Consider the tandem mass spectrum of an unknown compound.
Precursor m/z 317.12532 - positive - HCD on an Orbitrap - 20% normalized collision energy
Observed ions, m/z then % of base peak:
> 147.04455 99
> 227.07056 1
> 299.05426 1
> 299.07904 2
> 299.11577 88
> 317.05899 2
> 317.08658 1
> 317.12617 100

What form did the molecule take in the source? [M+H]+
Monoisotopic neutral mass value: 316.1172
Parent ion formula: C15H17N4O4+
Peak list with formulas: 299.11577 C15H15N4O3+, 147.04455 C9H7O2+
Label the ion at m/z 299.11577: C15H15N4O3+
Observed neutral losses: H2O (water) to 299.11577
Determine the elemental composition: C15H16N4O4
Sum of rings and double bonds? 10
Substructure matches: amide, ketone, methoxy, benzene ring
Annotation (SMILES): COc1nc(CNC(=O)c2ccc(C(C)=O)cc2)nc(OC)n1
